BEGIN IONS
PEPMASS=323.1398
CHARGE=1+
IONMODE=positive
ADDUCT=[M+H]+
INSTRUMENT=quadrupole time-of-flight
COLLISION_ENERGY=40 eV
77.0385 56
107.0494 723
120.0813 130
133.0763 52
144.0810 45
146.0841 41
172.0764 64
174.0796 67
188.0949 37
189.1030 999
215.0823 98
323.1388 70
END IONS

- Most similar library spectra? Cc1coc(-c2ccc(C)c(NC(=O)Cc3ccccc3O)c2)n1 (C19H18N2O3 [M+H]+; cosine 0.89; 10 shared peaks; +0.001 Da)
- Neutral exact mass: 322.1317
- Formula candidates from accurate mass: C19H18N2O3 (+2.4 ppm), C11H22N4O5S (+4.4 ppm), C13H20F2N2O5 (-4.7 ppm), C10H23N6O2PS (-4.8 ppm), C9H19ClF4N6 (+9.1 ppm); 47 CHNOPSFCl formulas within 10 ppm
- Deduce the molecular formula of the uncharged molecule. C19H18N2O3
- What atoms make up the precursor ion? C19H19N2O3+
- Assign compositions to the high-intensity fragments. 189.1030 C11H13N2O+, 120.0813 C8H10N+, 107.0494 C7H7O+
- Tentative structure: c1(NC(=O)Cc2cccc(O)c2)cc(-c2nc(C)co2)ccc1C
- Name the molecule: 2-(3-hydroxyphenyl)-N-[2-methyl-5-(4-methyl-1,3-oxazol-2-yl)phenyl]acetamide
